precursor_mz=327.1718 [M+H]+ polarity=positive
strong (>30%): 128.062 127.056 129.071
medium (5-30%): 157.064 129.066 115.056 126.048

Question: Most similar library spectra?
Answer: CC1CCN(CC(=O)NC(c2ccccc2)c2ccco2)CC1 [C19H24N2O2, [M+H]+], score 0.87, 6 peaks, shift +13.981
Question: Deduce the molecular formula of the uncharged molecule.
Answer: C19H22N2O3
Question: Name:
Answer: N-[(furan-2-yl)(phenyl)methyl]-1-propanoylpyrrolidine-3-carboxamide
Question: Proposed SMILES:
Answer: CCC(=O)N1CCC(C(=O)NC(c2ccccc2)c2ccco2)C1
Question: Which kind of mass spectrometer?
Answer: Bruker timsTOF Pro 2
Question: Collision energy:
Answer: 60 eV
Question: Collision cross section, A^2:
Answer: 247.1
